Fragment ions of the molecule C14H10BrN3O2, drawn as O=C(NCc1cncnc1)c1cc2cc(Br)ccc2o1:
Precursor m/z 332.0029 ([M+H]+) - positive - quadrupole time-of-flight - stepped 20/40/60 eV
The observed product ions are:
big peaks (> 30 %)	332.003 [C14H11BrN3O2+]; 222.939 [C9H4BrO2+]; 166.950 [C7H4Br+]
mid-size peaks (5–30 %)	261.987; 183.069; 93.046 [C5H5N2+]; 208.064; 88.031 [C7H4+]; 313.994 [C14H9BrN3O+]; 156.058
small peaks (≤ 5 %)	235.074 [C14H9N3O+]; 84.046; 128.063; 286.981; 108.057 [C5H6N3+]; 304.991
